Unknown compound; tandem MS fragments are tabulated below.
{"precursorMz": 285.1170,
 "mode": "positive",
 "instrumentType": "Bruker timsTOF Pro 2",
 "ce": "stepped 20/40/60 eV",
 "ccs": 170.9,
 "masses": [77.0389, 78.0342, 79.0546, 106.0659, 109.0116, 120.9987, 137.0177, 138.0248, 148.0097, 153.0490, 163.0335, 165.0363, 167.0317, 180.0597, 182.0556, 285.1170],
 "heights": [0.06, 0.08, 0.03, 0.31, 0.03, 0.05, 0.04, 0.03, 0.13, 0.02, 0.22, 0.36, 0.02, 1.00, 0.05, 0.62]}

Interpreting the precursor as [M+H]+ gives M = 285.1170 - 1.0073, i.e. 284.1097 Da.
Neutral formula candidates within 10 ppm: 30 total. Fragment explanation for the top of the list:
C15H16N4S +0.5 ppm, 97%
C14H18ClFN2O +2.0 ppm, 94%
C13H18FN2O2P +2.6 ppm, 92%
C12H17FN4OS -3.5 ppm, 97%
Candidate C15H16N4S preferred (+0.5 ppm, RDBE 10); candidates such as C12H17FN4OS achieve the same coverage only with more heteroatom kinds.
Fragment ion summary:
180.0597 C8H10N3S+, loss of C7H7N
165.0363 C7H7N3S+, loss of C8H10N
163.0335 C8H7N2S+, loss of C7H10N2
148.0097 C7H4N2S+, loss of C8H13N2
106.0659 C7H8N+, loss of C8H9N3S
78.0342 C5H4N+, loss of C10H13N3S
77.0389 C6H5+, loss of C9H12N4S
Product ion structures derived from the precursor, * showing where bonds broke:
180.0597 *Nc1ncnc2sc(CC)cc12
165.0363 *Cc1cc2c(N*)ncnc2s1
163.0335 *c1ncnc2sc(CC)cc12
148.0097 *Cc1cc2c(*)ncnc2s1
The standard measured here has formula C15H16N4S and structure CCc1cc2c(NC(C)c3cccnc3)ncnc2s1.
